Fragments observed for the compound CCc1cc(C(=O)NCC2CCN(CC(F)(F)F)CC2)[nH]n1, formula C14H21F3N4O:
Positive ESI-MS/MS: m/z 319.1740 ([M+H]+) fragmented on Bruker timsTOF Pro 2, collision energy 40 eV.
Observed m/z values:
112.037:6 123.056:80 126.053:5 138.053:3 152.069:3 178.085:3 180.100:100
